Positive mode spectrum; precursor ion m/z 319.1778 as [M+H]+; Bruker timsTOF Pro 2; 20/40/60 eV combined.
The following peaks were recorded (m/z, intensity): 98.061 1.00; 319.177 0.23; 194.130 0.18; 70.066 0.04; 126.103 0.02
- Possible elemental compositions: C9H22N10OS (+2.0 ppm), C16H22N4O3 (+4.2 ppm), C13H23F5N2O (-8.0 ppm); 25 CHNOPSFCl formulas within 10 ppm
- Candidate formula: C16H22N4O3
- Label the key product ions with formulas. 194.130 C10H16N3O+; 98.061 C5H8NO+; 70.066 C4H8N+
- Are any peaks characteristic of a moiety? 70.066 = pyrrolinium (proline/pyrrolidine immonium)
- Moieties: amide; lactam; piperidine
- Structure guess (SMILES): CN1C(=O)CCC1C(=O)N1CCC(c2noc(C3CC3)n2)CC1
